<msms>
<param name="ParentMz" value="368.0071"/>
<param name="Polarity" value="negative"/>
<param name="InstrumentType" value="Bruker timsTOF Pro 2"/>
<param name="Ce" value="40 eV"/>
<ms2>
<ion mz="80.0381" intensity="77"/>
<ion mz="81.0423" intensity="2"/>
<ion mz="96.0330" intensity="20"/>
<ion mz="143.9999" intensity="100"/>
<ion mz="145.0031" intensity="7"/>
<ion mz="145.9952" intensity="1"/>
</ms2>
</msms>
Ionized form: [M-H]-
Formula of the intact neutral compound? C14H16BrN3O2S
Any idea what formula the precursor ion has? C14H15BrN3O2S-
Interpreted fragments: 143.9999 C4H4N2O2S-; 80.0381 C4H4N2-
Which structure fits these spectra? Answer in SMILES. Cc1[nH]ncc1S(=O)(=O)N1CC(C)(C)c2cccc(Br)c21
